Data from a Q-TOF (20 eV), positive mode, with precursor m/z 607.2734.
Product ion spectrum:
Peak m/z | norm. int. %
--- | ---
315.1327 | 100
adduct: [2M+Na]+
formula: C15H20N2O4
precursor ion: C30H40N4NaO8+
fragments: 315.1327 C15H20N2NaO4+
